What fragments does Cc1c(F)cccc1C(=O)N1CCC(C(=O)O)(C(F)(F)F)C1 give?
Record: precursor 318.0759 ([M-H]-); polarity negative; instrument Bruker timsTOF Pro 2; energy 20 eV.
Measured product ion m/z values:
62.9893: 4; 98.0404: 10; 109.0278: 3 C4H4F3-; 134.0415: 3 C8H5FN-; 152.0506: 9; 152.0550: 3; 155.0327: 3 C5H6F3O2-; 162.0358: 82 C9H5FNO-; 214.0668: 94 C13H9FNO-; 234.0760: 32; 274.0858: 100 C13H12F4NO-
Ion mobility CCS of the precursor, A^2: 236.8
